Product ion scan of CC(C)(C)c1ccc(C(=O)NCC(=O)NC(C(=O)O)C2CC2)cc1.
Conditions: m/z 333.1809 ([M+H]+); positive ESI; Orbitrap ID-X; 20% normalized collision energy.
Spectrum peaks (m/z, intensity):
#Peak m/z	Intensity	assignment
70.065	96	C4H8N+
116.070	119	C5H10NO2+
127.086	47	C6H11N2O+
161.096	877	C11H13O+
190.123	45	C12H16NO+
218.117	1000	C13H16NO2+
